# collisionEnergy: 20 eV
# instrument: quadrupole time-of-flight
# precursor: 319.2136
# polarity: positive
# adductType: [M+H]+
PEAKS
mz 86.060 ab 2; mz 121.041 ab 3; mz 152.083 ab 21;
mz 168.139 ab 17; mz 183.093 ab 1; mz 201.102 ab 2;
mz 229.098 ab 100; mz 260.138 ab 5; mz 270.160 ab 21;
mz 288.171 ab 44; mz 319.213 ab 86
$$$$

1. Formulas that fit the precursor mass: C17H26N4O2 (+2.3 ppm), C16H31ClN2O2 (-3.4 ppm), C17H34OS2 (+3.8 ppm), C16H30O6 (+6.6 ppm), C12H24F2N8 (-9.0 ppm); 13 CHNOPSFCl formulas within 10 ppm
2. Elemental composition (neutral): C17H26N4O2
3. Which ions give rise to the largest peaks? 288.171 C16H22N3O2+, 270.160 C16H20N3O+, 260.138 C14H18N3O2+, 229.098 C13H13N2O2+, 168.139 C10H18NO+, 152.083 C7H10N3O+
4. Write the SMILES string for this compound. CNC(=O)c1cccnc1NC1CCCC(C(=O)NC(C)C)C1
